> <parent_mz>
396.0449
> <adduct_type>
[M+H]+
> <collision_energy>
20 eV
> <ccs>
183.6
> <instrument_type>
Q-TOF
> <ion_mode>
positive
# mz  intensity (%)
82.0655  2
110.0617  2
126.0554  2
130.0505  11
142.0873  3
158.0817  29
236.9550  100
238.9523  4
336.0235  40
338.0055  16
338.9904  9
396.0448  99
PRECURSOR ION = C17H19BrNO5+
FORMULA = C17H18BrNO5
SMILES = COC(=O)C1CN(C(=O)c2oc3ccc(Br)cc3c2C)CC(C)O1
